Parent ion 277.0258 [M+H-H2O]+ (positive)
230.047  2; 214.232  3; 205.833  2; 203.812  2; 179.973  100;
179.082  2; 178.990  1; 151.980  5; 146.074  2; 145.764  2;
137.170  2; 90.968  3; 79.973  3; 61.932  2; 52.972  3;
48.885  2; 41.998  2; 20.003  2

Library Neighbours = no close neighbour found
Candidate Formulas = C10H7ClF4N4 (-1.5 ppm), C10H9F3N2O3S (+1.7 ppm), C6H13Cl2FN4O4 (-2.4 ppm), C15H12ClFOS (+3.2 ppm), C9H14ClF3O3S (-4.6 ppm); 74 CHNOPSFCl formulas within 10 ppm
Formula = C10H9F3N2O3S
Fragments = 179.973 C5HF3NOS+
Rdbe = 6
Smiles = O=C(NCC1(C(=O)O)CC1)c1ncsc1C(F)(F)F
Instrument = Bruker timsTOF Pro 2
Collision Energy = 40 eV
Ccs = 150.2
